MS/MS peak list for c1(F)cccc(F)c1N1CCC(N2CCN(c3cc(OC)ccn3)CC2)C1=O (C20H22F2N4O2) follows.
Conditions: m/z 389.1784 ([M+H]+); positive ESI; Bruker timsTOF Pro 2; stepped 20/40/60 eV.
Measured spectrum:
peaks = [(151.0871, 100, "C8H11N2O+"), (389.1792, 82, "C20H23F2N4O2+"), (177.1026, 20, "C10H13N2O+"), (108.0449, 12, "C6H6NO+"), (142.0467, 10, "C7H6F2N+"), (108.0690, 4), (136.0643, 4), (149.0713, 3, "C8H9N2O+"), (239.0996, 2, "C12H13F2N2O+")]
Collision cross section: 188.2
